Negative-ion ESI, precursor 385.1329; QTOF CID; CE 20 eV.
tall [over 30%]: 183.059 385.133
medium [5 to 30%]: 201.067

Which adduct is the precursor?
[M-H]-
Molecule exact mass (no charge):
386.1397
Candidate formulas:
C21H23ClN2O3 (+1.2 ppm), C14H19F5N4O3 (+6.3 ppm), C14H17F3N8O2 (-6.4 ppm); 125 CHNOPSFCl formulas within 10 ppm
Formula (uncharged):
C21H23ClN2O3
What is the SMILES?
Cc1cc(OCC(=O)N2c3ccccc3CC2C(N)=O)c(C(C)C)cc1Cl
